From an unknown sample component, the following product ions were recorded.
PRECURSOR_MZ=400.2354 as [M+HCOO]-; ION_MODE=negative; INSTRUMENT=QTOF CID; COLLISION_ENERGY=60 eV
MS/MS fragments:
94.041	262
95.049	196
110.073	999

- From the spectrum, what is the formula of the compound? C20H29N5O
- Can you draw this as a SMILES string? CC(C)c1nncn1CCNC(=O)C1CCCCN1Cc1ccccc1
